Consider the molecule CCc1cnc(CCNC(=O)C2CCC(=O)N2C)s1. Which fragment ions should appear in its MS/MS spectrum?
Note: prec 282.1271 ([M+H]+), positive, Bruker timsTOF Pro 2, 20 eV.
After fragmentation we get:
282.128, 84 <C13H20N3O2S+>
157.080, 10 <C7H13N2S+>
140.053, 100 <C7H10NS+>
98.061, 46 <C5H8NO+>
